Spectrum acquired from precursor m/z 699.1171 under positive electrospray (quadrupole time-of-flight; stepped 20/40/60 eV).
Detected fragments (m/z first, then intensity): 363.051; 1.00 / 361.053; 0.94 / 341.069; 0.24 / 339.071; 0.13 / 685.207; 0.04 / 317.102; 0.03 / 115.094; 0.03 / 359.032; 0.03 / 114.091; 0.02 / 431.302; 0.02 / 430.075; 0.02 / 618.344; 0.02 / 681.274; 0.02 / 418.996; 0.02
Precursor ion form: [2M+Na]+. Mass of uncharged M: 338.0630. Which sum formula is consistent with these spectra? C15H19BrN2O2. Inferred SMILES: Cc1cc(CNC(=O)NC2CC3CCC2O3)ccc1Br.
